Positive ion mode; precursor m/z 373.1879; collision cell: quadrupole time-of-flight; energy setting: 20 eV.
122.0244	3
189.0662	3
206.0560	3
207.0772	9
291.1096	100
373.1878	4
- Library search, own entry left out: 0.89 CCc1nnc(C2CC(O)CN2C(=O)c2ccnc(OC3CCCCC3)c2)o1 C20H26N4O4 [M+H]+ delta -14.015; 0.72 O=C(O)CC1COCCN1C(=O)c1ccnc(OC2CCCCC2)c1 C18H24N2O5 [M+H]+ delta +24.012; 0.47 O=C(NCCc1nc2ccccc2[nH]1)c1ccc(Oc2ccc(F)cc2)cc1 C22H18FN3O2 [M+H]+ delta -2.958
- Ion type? [M+H]+
- Formula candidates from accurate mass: C14H27F3N4O2S (-0.2 ppm), C19H24N4O4 (+2.3 ppm), C14H25ClN8O2 (+4.6 ppm), C12H29N4O7P (+8.7 ppm); 70 CHNOPSFCl formulas within 10 ppm
- What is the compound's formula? C19H24N4O4
- Report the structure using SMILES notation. Cc1nnc(C2CC(O)CN2C(=O)c2ccnc(OC3CCCCC3)c2)o1
